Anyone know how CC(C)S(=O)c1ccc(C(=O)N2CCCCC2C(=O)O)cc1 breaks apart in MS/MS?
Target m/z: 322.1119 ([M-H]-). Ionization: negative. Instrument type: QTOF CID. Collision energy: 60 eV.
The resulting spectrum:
strong (>30%): 108.0044 123.9987 202.0875 218.0648
medium (5-30%): 118.0301 119.0495 135.0277 146.0604 151.0221 234.0589
Ion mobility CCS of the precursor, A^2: 182.5
